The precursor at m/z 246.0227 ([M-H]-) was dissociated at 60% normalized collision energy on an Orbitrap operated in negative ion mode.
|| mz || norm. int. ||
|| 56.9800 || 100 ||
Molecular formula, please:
C12H9NO3S
2D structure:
O=C(O)c1cnc(-c2ccc3c(c2)CCO3)s1
